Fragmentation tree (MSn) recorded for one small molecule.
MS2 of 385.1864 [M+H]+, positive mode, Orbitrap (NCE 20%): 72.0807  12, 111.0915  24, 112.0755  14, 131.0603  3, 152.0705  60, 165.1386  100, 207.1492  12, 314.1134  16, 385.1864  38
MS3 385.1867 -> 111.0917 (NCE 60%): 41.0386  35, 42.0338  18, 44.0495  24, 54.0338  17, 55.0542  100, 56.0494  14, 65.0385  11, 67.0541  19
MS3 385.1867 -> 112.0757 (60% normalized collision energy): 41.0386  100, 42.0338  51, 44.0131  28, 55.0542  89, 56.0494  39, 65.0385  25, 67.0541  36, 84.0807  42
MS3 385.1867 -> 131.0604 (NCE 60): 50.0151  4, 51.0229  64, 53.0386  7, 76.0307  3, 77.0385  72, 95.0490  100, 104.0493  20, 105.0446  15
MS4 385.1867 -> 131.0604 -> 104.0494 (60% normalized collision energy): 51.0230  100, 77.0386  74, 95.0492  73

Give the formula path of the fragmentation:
C20H25N4O4+ -(C14H14N2O4)-> C6H11N2+
C20H25N4O4+ -(C14H15N3O3)-> C6H10NO+
C20H25N4O4+ -(C12H18N2O4)-> C8H7N2+ -(CHN)-> C7H6N+
formula	C20H24N4O4
smiles	O=C(NCC1CC1)C1CCCN(C(=O)Cn2nc(-c3ccccc3)oc2=O)C1
